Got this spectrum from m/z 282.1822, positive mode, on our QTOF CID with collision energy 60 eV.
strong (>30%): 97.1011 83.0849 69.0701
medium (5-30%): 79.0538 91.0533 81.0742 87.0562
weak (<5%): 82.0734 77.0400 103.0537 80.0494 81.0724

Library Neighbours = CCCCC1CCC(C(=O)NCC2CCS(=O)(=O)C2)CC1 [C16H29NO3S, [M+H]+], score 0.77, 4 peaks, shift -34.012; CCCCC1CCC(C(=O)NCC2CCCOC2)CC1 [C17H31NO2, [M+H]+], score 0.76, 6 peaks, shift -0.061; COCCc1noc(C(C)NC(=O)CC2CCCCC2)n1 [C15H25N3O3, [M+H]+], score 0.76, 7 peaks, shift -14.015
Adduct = [M+H]+
Neutral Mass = 281.1739
Formula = C14H23N3O3
Precursor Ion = C14H24N3O3+
Smiles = COCc1noc(C(C)NC(=O)CC2CCCCC2)n1
